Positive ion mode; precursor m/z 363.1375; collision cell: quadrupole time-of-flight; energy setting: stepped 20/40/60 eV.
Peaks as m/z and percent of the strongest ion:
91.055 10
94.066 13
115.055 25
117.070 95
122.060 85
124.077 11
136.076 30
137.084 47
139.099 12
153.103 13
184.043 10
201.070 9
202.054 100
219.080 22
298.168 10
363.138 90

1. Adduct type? [M+H]+
2. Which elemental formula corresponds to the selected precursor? C18H23N2O4S+
3. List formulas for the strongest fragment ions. 202.054 C8H12NO3S+, 137.084 C8H11NO+, 136.076 C8H10NO+, 122.060 C7H8NO+, 117.070 C9H9+
4. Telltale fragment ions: 91.055 = benzyl/tropylium
5. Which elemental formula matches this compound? C18H22N2O4S
6. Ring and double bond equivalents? 9
7. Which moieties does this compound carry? amide; benzene ring
8. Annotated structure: c1ccc2c(c1)CC(C(=O)N1CC3(C1)C(C(=O)NC)CCS3(=O)=O)C2
